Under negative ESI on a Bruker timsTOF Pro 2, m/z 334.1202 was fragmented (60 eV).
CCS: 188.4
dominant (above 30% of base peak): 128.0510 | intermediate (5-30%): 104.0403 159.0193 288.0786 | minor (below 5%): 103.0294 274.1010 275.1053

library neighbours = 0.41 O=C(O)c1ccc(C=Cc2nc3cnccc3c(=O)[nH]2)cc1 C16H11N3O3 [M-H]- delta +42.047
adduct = [M-H]-
candidate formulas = C14H20F3N3OS (-1.3 ppm), C19H17N3O3 (+1.4 ppm), C10H20F3N3O6 (-8.8 ppm); 59 CHNOPSFCl formulas within 10 ppm
formula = C19H17N3O3
smiles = COC(=O)N(C)c1ccc(NC(=O)c2cccc3ncccc23)cc1
